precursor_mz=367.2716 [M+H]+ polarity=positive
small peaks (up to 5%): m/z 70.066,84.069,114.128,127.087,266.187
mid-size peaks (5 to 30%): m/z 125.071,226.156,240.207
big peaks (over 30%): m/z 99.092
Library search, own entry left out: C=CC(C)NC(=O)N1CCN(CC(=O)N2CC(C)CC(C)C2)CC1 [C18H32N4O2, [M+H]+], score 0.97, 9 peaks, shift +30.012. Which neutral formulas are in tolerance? C17H39N2O4P (-1.1 ppm), C19H34N4O3 (+3.4 ppm), C19H34F4N2 (-4.1 ppm), C13H35N8O2P (+6.2 ppm); 17 CHNOPSFCl formulas within 10 ppm. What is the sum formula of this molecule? C19H34N4O3. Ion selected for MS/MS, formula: C19H35N4O3+. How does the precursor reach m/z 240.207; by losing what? C6H9NO2. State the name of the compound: 4-[2-(3,5-dimethylpiperidin-1-yl)-2-oxoethyl]-N-[(3R)-oxan-3-yl]piperazine-1-carboxamide. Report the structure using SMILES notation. CC1CC(C)CN(C(=O)CN2CCN(C(=O)NC3CCCOC3)CC2)C1. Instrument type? Bruker timsTOF Pro 2. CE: 40 eV.
